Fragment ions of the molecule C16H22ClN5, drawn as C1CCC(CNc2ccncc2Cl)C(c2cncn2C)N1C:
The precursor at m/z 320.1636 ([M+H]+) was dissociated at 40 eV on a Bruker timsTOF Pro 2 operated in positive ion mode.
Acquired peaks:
**major [above 30% of base peak]** 141.0224 [C6H6ClN2+]
**moderate [5-30%]** 83.0619 [C4H7N2+] 95.0616 [C5H7N2+] 98.0974 [C6H12N+] 110.0977 [C7H12N+] 149.1083 180.1502 [C10H18N3+]
**minor [below 5%]** 135.0929
Collision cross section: 172.2
